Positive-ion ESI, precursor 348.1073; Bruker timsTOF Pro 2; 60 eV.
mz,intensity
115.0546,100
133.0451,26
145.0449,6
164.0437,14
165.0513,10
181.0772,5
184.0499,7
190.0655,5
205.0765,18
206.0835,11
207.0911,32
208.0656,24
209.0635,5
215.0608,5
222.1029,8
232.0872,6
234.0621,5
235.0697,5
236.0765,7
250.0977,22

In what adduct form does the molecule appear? [M+H]+. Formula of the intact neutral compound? C16H12F3N5O. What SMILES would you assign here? O=C(NC1(C(F)(F)F)CCc2ccccc21)c1ccn2nnnc2c1.
